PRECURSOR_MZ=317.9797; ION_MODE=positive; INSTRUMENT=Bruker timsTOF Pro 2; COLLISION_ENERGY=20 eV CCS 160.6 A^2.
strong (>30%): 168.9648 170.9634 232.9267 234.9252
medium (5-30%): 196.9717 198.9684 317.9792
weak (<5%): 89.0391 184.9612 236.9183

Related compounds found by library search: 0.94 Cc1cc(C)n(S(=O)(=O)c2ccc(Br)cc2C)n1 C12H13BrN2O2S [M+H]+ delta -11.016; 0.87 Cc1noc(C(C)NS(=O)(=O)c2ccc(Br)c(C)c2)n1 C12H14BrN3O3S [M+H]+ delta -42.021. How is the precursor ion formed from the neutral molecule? [M+H-H2O]+. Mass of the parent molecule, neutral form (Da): 334.9827. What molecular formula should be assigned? C11H14BrNO4S. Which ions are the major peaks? 232.9267 C7H6BrO2S+; 168.9648 C7H6Br+. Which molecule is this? 4-(5-bromo-2-methylbenzenesulfonamido)butanoic acid. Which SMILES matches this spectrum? Cc1ccc(Br)cc1S(=O)(=O)NCCCC(=O)O.
